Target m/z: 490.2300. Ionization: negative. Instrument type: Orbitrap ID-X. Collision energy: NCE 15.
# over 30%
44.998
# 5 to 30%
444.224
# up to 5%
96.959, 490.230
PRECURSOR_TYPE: [M+HCOO]-. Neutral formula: C22H31N5O5. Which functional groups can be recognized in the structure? amide, methoxy, tertiary amine, benzene ring, piperidine, morpholine. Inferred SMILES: COc1ccc(-c2noc(N3CCC(C(=O)NCCN4CCOCC4)CC3)n2)cc1OC. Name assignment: 1-[3-(3,4-DIMETHOXYPHENYL)-1,2,4-OXADIAZOL-5-YL]-N-[2-(MORPHOLIN-4-YL)ETHYL]PIPERIDINE-4-CARBOXAMIDE.
